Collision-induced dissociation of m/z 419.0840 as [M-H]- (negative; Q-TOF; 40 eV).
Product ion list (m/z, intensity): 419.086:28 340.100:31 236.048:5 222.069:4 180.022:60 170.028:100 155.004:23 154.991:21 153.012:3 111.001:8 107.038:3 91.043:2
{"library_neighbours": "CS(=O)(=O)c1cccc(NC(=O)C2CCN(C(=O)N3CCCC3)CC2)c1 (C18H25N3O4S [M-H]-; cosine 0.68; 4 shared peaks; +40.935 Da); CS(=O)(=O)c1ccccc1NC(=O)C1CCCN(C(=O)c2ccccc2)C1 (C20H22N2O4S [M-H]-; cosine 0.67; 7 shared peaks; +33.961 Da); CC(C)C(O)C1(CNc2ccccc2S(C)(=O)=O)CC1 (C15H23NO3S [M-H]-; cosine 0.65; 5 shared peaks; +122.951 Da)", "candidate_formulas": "C20H21ClN2O4S (+0.5 ppm), C18H20N4O4S2 (-3.1 ppm), C13H23ClF6N2S2 (+4.1 ppm); 268 CHNOPSFCl formulas within 10 ppm", "formula": "C20H21ClN2O4S", "rdbe": "11", "smiles": "c1cc(Cl)ccc1C(=O)N1CCCC(C(=O)Nc2ccc(S(C)(=O)=O)cc2)C1"}
